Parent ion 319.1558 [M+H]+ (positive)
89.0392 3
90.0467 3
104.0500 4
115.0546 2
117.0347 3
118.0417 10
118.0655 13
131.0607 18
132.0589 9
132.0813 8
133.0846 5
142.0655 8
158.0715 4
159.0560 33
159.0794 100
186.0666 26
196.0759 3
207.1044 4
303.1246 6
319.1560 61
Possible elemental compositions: C19H18N4O (+1.5 ppm), C10H24ClFN4O4 (+4.8 ppm), C10H25Cl2FN6 (-5.2 ppm), C18H22O5 (+5.7 ppm), C8H20F2N6O5 (+6.9 ppm); 39 CHNOPSFCl formulas within 10 ppm. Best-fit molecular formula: C19H18N4O. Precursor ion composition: C19H19N4O+. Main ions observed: 186.0666 C10H8N3O+; 159.0794 C11H11O+; 132.0813 C9H10N+; 132.0589 C9H8O+; 118.0655 C8H8N+. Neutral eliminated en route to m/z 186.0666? C9H11N. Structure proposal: Cc1cc(C(=O)N2CC(C)c3ccccc32)ccc1-n1cncn1. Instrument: Bruker timsTOF Pro 2. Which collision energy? 40 eV. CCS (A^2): 190.1.
